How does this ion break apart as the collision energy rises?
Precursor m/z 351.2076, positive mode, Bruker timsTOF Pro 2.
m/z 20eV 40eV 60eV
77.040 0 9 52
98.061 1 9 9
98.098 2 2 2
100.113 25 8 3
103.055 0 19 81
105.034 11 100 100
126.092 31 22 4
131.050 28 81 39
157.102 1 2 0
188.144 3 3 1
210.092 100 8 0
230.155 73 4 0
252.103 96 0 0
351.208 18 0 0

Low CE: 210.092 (C14H12NO+) most intense. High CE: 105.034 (C7H5O+) most intense.
ADDUCT: [M+H]+
FRAGMENTS: 252.103 C16H14NO2+; 230.155 C15H20NO+; 210.092 C14H12NO+; 131.050 C9H7O+; 126.092 C7H12NO+; 105.034 C7H5O+; 103.055 C8H7+; 100.113 C6H14N+
FORMULA: C22H26N2O2
SMILES: C=C(C)CN(CC)C(=O)CC(NC(=O)c1ccccc1)c1ccccc1
NAME: N-ethyl-N-(2-methylprop-2-en-1-yl)-3-phenyl-3-(phenylformamido)propanamide
